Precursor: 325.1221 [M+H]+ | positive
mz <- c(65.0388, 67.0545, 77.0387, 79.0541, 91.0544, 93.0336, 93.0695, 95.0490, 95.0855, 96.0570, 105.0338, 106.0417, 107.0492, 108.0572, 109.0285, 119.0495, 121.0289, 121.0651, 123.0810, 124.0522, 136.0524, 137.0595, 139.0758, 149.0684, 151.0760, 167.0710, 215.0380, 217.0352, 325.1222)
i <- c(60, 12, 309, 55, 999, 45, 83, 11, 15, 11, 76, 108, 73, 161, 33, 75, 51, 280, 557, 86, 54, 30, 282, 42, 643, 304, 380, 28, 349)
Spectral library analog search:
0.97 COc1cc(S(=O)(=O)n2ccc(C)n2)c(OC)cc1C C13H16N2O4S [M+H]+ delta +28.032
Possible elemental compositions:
C15H20N2O4S (+1.4 ppm), C10H18ClF5N4 (+2.5 ppm), C11H19F2N4O3P (-4.5 ppm), C16H21FN2S2 (+5.6 ppm), C12H24N2O4S2 (-9.0 ppm); 59 CHNOPSFCl formulas within 10 ppm
Best-fit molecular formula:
C15H20N2O4S
Output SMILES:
COc1cc(C)c(OC)cc1S(=O)(=O)n1ccnc1C(C)C
Instrument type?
Bruker timsTOF Pro 2
Energy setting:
stepped 20/40/60 eV
Collision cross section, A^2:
170.4
